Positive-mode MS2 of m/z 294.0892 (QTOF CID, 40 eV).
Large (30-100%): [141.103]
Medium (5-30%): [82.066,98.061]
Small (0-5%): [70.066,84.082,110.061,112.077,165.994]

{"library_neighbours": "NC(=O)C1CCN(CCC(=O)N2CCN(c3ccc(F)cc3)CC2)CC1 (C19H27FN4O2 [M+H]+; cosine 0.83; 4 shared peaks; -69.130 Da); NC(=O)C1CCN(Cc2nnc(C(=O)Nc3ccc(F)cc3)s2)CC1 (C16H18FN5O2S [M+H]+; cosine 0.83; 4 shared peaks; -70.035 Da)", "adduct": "[M+H]+", "neutral_mass": "293.0810", "candidate_formulas": "C11H14F3N3OS (+3.3 ppm), C11H9F2N7O (-5.9 ppm), C9H18ClF2NO5 (-7.6 ppm); 43 CHNOPSFCl formulas within 10 ppm", "formula": "C11H14F3N3OS", "precursor_ion": "C11H15F3N3OS+", "smiles": "CNC(=O)C1CCN(Cc2ncc(C(F)(F)F)s2)C1"}
